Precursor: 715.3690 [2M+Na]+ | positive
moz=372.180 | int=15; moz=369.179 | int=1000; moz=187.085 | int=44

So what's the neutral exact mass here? 346.1893
Determine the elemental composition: C19H26N2O4
Major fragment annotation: 369.179 C19H26N2NaO4+, 187.085 C9H12N2NaO+
Can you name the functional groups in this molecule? carboxylic acid, amide, benzene ring
Structural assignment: CC(=O)N(C)c1ccc(NC(=O)CC2(C(=O)O)CCCCCC2)cc1
MS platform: Bruker timsTOF Pro 2
Collision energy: 40 eV
CCS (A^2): 259.5
